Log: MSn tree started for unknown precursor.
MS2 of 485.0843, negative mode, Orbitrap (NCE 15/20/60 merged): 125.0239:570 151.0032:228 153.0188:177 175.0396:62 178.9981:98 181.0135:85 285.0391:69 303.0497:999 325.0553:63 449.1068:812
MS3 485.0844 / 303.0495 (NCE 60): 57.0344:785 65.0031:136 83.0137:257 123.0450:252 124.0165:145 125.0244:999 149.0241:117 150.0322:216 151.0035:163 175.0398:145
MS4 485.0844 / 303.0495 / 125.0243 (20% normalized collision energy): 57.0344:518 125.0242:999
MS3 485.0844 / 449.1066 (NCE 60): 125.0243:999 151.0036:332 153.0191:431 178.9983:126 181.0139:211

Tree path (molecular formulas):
C21H22ClO11-, minus ClH gives C21H21O11-
What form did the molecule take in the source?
[M+Cl]-
Best-fit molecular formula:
C21H22O11
Proposed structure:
CC1OC(Oc2cc(O)c3c(c2)OC(c2ccc(O)c(O)c2)C(O)C3=O)C(O)C(O)C1O
What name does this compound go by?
Taxifolin 7-O-rhamnoside
